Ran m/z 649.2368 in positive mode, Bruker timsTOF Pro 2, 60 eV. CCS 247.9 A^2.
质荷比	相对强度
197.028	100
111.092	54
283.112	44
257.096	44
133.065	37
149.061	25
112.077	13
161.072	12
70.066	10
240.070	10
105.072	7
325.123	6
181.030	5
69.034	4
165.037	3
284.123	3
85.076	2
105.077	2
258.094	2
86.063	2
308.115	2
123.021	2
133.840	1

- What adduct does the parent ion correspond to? [2M+H]+
- Neutral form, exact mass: 324.1144
- Which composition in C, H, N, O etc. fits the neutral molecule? C15H20N2O4S
- Fragment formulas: 197.028 C9H9O3S+; 133.065 C9H9O+; 111.092 C6H11N2+
- Translate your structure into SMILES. C1(=O)CC(C)N(S(=O)(=O)c2ccc3c(c2)CCCO3)CCN1
- Any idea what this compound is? 1-(3,4-dihydro-2H-1-benzopyran-6-sulfonyl)-7-methyl-1,4-diazepan-5-one
